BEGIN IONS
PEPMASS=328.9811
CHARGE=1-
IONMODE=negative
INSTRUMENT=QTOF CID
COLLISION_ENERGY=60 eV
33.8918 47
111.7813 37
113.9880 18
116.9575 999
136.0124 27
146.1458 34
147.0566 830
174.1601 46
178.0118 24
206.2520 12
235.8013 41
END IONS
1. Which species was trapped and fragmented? [M-H]-
2. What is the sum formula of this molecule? C12H11ClN2O3S2
3. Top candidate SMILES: O=S(N)(=O)c1cc(NC(=O)c2sccc2Cl)ccc1C
